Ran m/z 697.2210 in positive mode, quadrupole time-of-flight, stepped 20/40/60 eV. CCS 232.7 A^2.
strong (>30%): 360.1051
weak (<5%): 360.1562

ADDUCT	[2M+Na]+
FORMULA	C15H14F3N5O
